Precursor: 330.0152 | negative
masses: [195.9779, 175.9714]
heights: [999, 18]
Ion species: [M-H]-. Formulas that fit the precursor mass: C14H9ClF3NO3 (+0.5 ppm), C7H6ClF4N7O2 (+5.2 ppm), C16H10ClNO5 (-6.9 ppm); 97 CHNOPSFCl formulas within 10 ppm. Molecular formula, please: C14H9ClF3NO3. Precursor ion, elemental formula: C14H8ClF3NO3-. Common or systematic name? 4-{[3-chloro-2-oxo-5-(trifluoromethyl)-1,2-dihydropyridin-1-yl]methyl}benzoic acid. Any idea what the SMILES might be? O=C(O)c1ccc(Cn2cc(C(F)(F)F)cc(Cl)c2=O)cc1. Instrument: Bruker timsTOF Pro 2. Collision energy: 40 eV. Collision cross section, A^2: 176.2.
